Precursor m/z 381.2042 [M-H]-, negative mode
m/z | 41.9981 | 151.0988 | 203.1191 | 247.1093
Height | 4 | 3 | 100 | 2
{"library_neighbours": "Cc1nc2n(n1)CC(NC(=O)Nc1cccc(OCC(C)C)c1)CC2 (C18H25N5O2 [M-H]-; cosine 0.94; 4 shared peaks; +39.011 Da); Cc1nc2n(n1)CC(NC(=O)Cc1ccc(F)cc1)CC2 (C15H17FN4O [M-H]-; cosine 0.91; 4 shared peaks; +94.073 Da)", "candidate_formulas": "C20H26N6O2 (-0.6 ppm), C25H28F2O (+1.7 ppm), C17H32F2N2O3S (+3.4 ppm), C19H39ClOS2 (-4.2 ppm); 30 CHNOPSFCl formulas within 5 ppm", "formula": "C20H26N6O2", "diagnostic_ions": "41.9981 = cyanate", "groups": "lactam; urea; benzene ring", "smiles": "Cc1nnc2n1CC(NC(=O)Nc1cccc(CN3CCCCC3=O)c1)CC2", "instrument": "Orbitrap ID-X", "collision_energy": "NCE 30"}
